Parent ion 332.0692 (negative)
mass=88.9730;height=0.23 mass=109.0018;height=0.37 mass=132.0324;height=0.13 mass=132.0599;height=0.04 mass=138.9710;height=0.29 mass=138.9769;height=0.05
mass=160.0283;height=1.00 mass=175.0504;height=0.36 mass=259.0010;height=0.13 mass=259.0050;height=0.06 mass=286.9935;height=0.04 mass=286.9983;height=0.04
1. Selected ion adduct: [M-H]-
2. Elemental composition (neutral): C13H14F3N3O2S
3. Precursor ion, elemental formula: C13H13F3N3O2S-
4. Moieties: methoxy; benzene ring; trifluoromethyl
5. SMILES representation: COc1ccc(C(C)Nc2nnc(C(F)(F)F)s2)cc1OC
6. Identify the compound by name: N-[1-(3,4-dimethoxyphenyl)ethyl]-5-(trifluoromethyl)-1,3,4-thiadiazol-2-amine
7. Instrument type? Bruker timsTOF Pro 2
8. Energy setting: 60 eV
9. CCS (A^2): 174.8
